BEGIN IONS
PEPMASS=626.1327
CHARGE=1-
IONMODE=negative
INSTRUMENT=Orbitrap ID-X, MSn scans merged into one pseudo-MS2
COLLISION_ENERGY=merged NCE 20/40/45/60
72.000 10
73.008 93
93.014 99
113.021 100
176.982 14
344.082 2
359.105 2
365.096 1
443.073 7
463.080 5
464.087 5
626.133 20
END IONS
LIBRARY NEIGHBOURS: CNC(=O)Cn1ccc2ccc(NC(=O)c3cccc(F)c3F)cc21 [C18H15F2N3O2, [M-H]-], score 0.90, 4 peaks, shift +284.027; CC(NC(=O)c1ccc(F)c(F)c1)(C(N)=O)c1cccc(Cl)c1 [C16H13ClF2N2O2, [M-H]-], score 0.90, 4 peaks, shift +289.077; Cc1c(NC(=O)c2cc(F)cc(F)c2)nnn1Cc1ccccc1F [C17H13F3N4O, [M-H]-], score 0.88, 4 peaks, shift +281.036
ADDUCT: [M-H]-
FORMULA: C29H27F2N5O5S2
FRAGMENTS: 176.982 C6H3F2O2S-, 113.021 C6H3F2-, 93.014 C6H2F-, 73.008 C6H-, 72.000 C6-
GROUPS: methoxy; tertiary amine; sulfonamide; benzene ring; pyridine; piperazine; aryl fluoride
SMILES: n1cc(-c2ccc3nccc(C#CCN4CCN(S(C)(=O)=O)CC4)c3c2)cc(NS(=O)(=O)c2ccc(F)cc2F)c1OC
